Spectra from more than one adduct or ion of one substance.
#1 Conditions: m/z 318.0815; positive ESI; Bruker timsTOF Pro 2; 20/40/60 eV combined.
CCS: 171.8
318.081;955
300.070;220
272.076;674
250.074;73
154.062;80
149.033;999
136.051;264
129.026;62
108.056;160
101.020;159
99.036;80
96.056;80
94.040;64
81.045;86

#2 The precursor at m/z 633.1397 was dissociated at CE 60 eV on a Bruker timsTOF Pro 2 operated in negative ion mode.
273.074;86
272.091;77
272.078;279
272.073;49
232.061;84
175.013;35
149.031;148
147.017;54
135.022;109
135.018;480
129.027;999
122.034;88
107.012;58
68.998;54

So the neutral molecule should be 317.0742 from 318.0815 as [M+H]+; 317.0735 from 633.1397 as [2M-H]-.
So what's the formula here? C11H10F3N5O3. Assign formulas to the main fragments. from the [2M-H]- precursor, 147.017 C5H2F3N2-, 135.018 C4H2F3N2-, 129.027 C5H3F2N2-, 122.034 C5H4N3O-. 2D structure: n1c(C(F)(F)F)ccn1CC(=O)Nc1cnn(CC(=O)O)c1.
